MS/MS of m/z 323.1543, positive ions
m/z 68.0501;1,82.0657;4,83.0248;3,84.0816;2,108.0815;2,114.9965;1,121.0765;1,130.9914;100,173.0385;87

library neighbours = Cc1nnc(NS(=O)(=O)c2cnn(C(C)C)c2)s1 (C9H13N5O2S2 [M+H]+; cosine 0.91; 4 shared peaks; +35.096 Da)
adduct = [M+H]+
formula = C15H22N4O2S
fragments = 130.9914 C3H3N2O2S+; 82.0657 C5H8N+
name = 1-{[1-(propan-2-yl)-1H-pyrazol-4-yl]sulfonyl}-4-(1H-pyrrol-1-yl)piperidine
smiles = CC(C)n1cc(S(=O)(=O)N2CCC(n3cccc3)CC2)cn1
instrument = Bruker timsTOF Pro 2
collision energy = 40 eV
ccs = 179.5
